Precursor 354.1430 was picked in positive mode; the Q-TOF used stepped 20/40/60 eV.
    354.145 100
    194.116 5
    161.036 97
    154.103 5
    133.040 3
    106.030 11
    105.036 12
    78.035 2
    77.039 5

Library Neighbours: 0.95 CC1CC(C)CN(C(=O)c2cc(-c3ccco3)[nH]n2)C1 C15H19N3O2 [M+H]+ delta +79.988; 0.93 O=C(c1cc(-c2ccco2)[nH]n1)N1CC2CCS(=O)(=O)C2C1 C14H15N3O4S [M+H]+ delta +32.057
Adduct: [M+H]+
Formula: C17H18F3N3O2
Groups: amide, piperidine, furan, pyrazole, trifluoromethyl
Smiles: O=C(c1cc(-c2ccco2)[nH]n1)N1CCC(C(F)(F)F)C2(CCC2)C1
